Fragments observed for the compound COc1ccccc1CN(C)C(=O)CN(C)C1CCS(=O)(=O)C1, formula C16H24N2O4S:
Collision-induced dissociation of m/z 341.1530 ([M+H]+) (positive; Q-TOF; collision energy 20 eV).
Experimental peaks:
91.0551/7 (C7H7+), 121.0656/100 (C8H9O+), 162.0593/70 (C6H12NO2S+)
341.1534/29 (C16H25N2O4S+)
